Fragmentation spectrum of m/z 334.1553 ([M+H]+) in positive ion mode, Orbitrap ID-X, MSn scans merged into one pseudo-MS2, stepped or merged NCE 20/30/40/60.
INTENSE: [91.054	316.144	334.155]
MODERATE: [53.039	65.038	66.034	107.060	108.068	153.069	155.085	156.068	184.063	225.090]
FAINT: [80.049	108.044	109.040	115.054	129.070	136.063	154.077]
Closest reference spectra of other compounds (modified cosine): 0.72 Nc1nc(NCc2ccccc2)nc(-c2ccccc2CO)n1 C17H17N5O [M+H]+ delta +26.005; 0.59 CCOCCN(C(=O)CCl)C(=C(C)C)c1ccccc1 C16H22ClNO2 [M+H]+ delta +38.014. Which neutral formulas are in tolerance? C20H19N3O2 (+0.9 ppm), C14H25Cl2N5 (-2.0 ppm), C19H24ClNO2 (-4.6 ppm); 25 CHNOPSFCl formulas within 5 ppm. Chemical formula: C20H19N3O2. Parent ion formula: C20H20N3O2+. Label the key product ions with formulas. 316.144 C20H18N3O+; 155.085 C12H11+; 153.069 C12H9+; 136.063 C7H8N2O+; 108.068 C6H8N2+; 107.060 C6H7N2+; 91.054 C7H7+; 65.038 C5H5+. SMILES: Cc1ncnc(C(=O)Nc2ccc(OCc3ccccc3)cc2)c1C.
